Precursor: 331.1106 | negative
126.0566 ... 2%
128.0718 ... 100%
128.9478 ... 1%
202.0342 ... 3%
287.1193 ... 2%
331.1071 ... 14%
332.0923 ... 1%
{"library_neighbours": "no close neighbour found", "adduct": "[M-H]-", "formula": "C17H17FN2O4", "precursor_ion": "C17H16FN2O4-", "fragments": "128.0718 C6H10NO2-", "groups": "carboxylic acid; amide; benzene ring; piperidine; aryl fluoride", "smiles": "O=C(O)C1CCCN(C(=O)Cc2coc(-c3ccc(F)cc3)n2)C1", "instrument": "Bruker timsTOF Pro 2", "collision_energy": "stepped 20/40/60 eV", "ccs": "192.1"}
